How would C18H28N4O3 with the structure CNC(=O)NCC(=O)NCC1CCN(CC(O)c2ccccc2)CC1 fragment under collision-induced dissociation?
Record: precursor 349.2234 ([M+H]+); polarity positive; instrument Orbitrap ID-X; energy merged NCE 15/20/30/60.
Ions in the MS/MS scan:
# Major [above 30% of base peak]
349.2232 [C18H29N4O3+]
# Moderate [5-30%]
81.0697 [C6H9+] / 91.0541 [C7H7+] / 96.0806 [C6H10N+] / 98.0963 [C6H12N+] / 105.0697 [C8H9+] / 132.0807 [C9H10N+] / 171.1042 [C12H13N+] / 198.1278 [C14H16N+] / 200.1434 [C14H18N+] / 274.1917 [C16H24N3O+] / 292.2021 [C16H26N3O2+] / 331.2128 [C18H27N4O2+]
# Minor [below 5%]
69.0697 [C5H9+] / 79.0541 [C6H7+] / 82.0650 [C5H8N+] / 85.0395 [C3H5N2O+] / 120.0807 [C8H10N+] / 134.0964 [C9H12N+] / 144.0806 [C10H10N+]
